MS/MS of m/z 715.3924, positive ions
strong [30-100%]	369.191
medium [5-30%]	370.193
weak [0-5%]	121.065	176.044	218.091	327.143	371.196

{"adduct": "[2M+Na]+", "neutral_mass": "346.2005", "formula": "C18H26N4O3", "fragments": "369.191 C18H26N4NaO3+; 176.044 C6H7N3NaO2+", "diagnostic_ions": "121.065 = methoxybenzyl", "groups": "methoxy, urea, benzene ring", "smiles": "COc1ccc(CN(C)C(=O)NCCCc2nc(C(C)C)no2)cc1", "instrument": "Bruker timsTOF Pro 2", "collision_energy": "stepped 20/40/60 eV", "ccs": "262.9"}
